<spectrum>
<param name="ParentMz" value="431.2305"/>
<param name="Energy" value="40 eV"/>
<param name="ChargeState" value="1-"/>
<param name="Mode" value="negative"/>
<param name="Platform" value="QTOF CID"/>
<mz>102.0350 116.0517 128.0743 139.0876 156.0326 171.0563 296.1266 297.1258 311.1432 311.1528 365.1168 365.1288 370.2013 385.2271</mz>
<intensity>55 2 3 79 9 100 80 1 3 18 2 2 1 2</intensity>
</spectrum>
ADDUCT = [M+HCOO]-
FORMULA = C21H30N4O3
SMILES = CN(Cc1ccc(C#N)cc1)C(=O)NCC1CCCCN1C(=O)OC(C)(C)C
